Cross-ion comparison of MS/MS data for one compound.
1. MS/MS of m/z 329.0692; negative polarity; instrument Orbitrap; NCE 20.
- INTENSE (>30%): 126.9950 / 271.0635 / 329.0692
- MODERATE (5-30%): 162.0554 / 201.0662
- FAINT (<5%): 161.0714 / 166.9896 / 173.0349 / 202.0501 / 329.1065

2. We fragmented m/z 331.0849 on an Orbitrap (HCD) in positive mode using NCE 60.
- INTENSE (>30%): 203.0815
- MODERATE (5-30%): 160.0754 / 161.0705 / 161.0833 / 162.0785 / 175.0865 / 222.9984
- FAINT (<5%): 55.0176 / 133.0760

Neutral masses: 330.0765 from 329.0692 as [M-H]-; 330.0776 from 331.0849 as [M+H]+.
Q: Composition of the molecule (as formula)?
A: C17H15ClN2O3
Q: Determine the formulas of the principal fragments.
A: from the [M-H]- precursor, 271.0635 C15H12ClN2O-; 201.0662 C11H9N2O2-; 162.0554 C9H8NO2-; 126.9950 C6H4ClO-
Q: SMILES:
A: c1(Cl)ccc(OCC(=O)Nc2ccc3c(c2)CCC(=O)N3)cc1
Q: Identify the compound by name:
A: 2-(4-chlorophenoxy)-N-(2-oxo-1,2,3,4-tetrahydroquinolin-6-yl)acetamide
